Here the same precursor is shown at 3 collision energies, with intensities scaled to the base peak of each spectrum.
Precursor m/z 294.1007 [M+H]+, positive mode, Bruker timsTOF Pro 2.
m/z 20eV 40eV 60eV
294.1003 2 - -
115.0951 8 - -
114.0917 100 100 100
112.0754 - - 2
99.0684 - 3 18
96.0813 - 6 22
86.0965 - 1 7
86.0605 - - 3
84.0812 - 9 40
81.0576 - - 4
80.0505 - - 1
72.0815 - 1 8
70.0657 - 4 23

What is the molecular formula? C14H16ClN3O2
Proposed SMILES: C1C(C)OCCN1Cc1nnc(-c2ccc(Cl)cc2)o1
